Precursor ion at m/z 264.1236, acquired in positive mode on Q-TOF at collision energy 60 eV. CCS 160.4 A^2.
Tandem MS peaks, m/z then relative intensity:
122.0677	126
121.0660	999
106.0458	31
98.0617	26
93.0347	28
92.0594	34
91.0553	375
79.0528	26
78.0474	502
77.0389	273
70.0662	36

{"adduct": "[M+H]+", "diagnostic_ions": "121.0660 = methoxybenzyl; 91.0553 = benzyl/tropylium; 77.0389 = phenyl; 70.0662 = pyrrolinium (proline/pyrrolidine immonium)", "formula": "C14H17NO4", "rdbe": "7", "smiles": "COc1ccc(CC(=O)N2CCC(C(=O)O)C2)cc1"}
